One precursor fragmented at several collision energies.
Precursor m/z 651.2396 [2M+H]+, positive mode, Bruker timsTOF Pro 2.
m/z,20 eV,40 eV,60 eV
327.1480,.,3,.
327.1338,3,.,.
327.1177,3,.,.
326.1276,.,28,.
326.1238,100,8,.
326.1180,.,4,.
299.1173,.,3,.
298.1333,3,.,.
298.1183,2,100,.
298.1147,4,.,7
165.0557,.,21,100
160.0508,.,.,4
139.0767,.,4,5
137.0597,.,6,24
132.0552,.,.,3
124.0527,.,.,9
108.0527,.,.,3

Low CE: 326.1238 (C16H16N5O3+) most intense. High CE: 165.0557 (C9H9O3+) most intense.
Chemical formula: C16H15N5O3. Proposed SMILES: c1(-c2cccc(NC(=O)c3cc(OC)cc(OC)c3)c2)nnn[nH]1.
